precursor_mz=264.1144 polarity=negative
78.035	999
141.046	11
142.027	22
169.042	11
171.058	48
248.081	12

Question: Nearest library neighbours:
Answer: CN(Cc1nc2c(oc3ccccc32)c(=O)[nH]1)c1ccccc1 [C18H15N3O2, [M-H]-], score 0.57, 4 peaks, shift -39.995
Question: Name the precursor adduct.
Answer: [M-H]-
Question: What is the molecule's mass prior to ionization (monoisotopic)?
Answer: 265.1215
Question: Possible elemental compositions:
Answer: C16H15N3O (+0.6 ppm), C14H20NO2P (-5.6 ppm), C10H17F2N3O3 (-8.0 ppm), C9H20N3O4P (+9.6 ppm); 13 CHNOPSFCl formulas within 10 ppm
Question: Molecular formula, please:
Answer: C16H15N3O
Question: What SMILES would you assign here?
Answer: C(C)(C)(C#N)c1ccc(NC(=O)c2ccncc2)cc1
Question: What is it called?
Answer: N-[4-(1-cyano-1-methylethyl)phenyl]pyridine-4-carboxamide
Question: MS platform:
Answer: Bruker timsTOF Pro 2
Question: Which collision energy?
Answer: 60 eV
Question: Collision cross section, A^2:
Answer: 169.4
